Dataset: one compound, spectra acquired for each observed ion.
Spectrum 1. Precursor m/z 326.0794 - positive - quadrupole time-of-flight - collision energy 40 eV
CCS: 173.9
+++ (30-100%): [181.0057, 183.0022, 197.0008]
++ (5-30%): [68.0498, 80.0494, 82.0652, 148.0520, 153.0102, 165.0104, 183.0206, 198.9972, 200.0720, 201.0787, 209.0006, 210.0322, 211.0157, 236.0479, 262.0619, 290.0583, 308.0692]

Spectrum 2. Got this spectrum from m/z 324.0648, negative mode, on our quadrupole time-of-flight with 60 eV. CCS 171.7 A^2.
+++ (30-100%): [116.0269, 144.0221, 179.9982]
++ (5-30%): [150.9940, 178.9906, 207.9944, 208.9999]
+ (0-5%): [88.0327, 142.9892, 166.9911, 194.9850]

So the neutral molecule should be 325.0721 from 326.0794 as [M+H]+; 325.0721 from 324.0648 as [M-H]-.
{"formula": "C15H16ClNO5", "fragments": "from the [M-H]- precursor, 208.9999 C10H6ClO3-; 194.9850 C9H4ClO3-; 179.9982 C9H5ClO2-; 178.9906 C9H4ClO2-; 150.9940 C8H4ClO-", "smiles": "O=c1cc(CN2CC(O)CC2CO)c2cc(Cl)c(O)cc2o1"}
